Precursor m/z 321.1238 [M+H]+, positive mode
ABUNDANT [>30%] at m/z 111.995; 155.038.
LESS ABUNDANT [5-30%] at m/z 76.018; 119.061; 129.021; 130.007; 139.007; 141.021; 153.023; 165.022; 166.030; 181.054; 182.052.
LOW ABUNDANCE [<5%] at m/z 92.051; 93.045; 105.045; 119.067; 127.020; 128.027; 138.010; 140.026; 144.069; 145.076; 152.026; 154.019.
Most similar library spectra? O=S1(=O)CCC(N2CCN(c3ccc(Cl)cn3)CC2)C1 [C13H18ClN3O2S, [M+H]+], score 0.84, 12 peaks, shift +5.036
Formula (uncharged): C14H17ClN6O
Formula, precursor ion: C14H18ClN6O+
Product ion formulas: 181.054 C9H10ClN2+; 155.038 C7H8ClN2+; 153.023 C7H6ClN2+; 111.995 C5H3ClN+; 76.018 C5H2N+
Substructures: amide; pyridine; piperazine; aryl chloride
Q: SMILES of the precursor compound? O=C(CCn1ccnn1)N1CCN(c2ccc(Cl)cn2)CC1
Instrument: Bruker timsTOF Pro 2
CE: 60 eV
CCS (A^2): 166.0
